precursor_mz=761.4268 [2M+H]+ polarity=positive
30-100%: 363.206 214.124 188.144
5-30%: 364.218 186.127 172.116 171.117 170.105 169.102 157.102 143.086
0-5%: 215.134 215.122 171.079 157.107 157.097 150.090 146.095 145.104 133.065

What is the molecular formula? C23H28N2O3
Composition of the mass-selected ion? C46H57N4O6+
Q: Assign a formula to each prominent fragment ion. 363.206 C23H27N2O2+, 214.124 C14H16NO+, 188.144 C13H18N+, 186.127 C13H16N+, 171.117 C13H15+
Please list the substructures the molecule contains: alcohol, urea, benzene ring, piperidine
Structure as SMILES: Cc1cccc(CC2(O)CCN(C(=O)NCC3COc4ccccc43)CC2)c1
MS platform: Bruker timsTOF Pro 2
Which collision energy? 60 eV
Collision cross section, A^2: 279.8
